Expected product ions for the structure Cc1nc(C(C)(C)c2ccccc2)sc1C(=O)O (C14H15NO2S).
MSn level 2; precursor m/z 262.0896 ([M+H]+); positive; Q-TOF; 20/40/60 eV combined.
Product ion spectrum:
weak (up to 5%): m/z 140.0541, 231.0355, 246.0591
medium (5 to 30%): m/z 100.0221, 119.0865, 144.0125, 184.0438, 247.0667
strong (over 30%): m/z 91.0549, 262.0903
